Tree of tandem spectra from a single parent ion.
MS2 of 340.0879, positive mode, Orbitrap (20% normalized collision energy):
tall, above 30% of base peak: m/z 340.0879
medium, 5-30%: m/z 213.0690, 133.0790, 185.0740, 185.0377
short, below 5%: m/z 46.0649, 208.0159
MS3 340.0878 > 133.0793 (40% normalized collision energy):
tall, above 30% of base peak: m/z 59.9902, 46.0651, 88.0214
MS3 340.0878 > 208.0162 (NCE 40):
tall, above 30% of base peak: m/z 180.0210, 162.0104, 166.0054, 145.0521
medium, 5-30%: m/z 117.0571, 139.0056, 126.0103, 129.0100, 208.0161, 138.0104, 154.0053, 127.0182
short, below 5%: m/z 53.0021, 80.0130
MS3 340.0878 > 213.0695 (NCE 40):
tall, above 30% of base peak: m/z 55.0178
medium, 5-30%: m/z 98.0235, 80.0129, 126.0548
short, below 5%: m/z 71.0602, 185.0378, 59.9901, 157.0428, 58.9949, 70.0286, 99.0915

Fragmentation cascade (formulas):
C15H19ClN3O2S+ -(C10H6ClNO2)-> C5H13N2S+
C15H19ClN3O2S+ -(C5H12N2S)-> C10H7ClNO2+
C15H19ClN3O2S+ -(C6H6ClN)-> C9H13N2O2S+
{"adduct": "[M+H]+", "formula": "C15H18ClN3O2S", "smiles": "CCN=C1SC(C(=O)Nc2ccc(Cl)cc2)CC(=O)N1CC", "name": "(2Z)-N-(4-chlorophenyl)-3-ethyl-2-(ethylimino)-4-oxo-1,3-thiazinane-6-carboxamide"}
